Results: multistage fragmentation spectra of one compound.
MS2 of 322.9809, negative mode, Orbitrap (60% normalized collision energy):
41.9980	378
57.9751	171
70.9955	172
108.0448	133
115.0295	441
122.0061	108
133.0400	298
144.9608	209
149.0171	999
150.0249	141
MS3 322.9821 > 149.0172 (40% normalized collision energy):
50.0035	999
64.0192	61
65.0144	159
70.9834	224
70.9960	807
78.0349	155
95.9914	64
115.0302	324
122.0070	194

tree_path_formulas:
C14H9Cl2N2OS- -(C7H4Cl2O)-> C7H5N2S-
Q: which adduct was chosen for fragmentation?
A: [M-H]-
Q: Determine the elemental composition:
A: C14H10Cl2N2OS
Q: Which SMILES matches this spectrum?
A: Cc1sc(NC(=O)c2ccc(Cl)cc2Cl)c(C#N)c1C
